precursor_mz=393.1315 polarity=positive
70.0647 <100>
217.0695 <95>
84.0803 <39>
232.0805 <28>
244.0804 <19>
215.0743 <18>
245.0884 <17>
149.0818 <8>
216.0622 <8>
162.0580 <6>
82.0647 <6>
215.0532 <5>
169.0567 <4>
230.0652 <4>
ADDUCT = [M+H]+
FORMULA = C14H19F3N6O2S
FRAGMENTS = 217.0695 C8H8F3N4+, 84.0803 C5H10N+, 70.0647 C4H8N+
DIAGNOSTIC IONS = 70.0647 = pyrrolinium (proline/pyrrolidine immonium)
SMILES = Cc1c(NCC2CCCN2S(C)(=O)=O)nn2c(C(F)(F)F)nnc2c1C
INSTRUMENT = Orbitrap ID-X
COLLISION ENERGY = NCE 60%
